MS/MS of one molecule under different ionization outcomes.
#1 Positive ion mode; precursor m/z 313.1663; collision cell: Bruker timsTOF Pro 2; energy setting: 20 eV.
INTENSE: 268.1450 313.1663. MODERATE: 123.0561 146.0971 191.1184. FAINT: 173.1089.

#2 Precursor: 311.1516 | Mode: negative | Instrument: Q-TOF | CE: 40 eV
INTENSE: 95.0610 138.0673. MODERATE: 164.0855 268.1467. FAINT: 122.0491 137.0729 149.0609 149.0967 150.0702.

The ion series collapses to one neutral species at 312.1590 from 313.1663 as [M+H]+; 312.1589 from 311.1516 as [M-H]-.
- Composition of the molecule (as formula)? C17H20N4O2
- What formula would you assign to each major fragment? from the [M-H]- precursor, 268.1467 C16H18N3O-; 138.0673 C6H8N3O-; 137.0729 C7H9N2O-; 95.0610 C5H7N2-
- Translate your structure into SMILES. CCc1cc(C(=O)N2CCC(C(N)=O)(c3ccccc3)C2)[nH]n1
- Putative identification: 1-(3-ethyl-1H-pyrazole-5-carbonyl)-3-phenylpyrrolidine-3-carboxamide
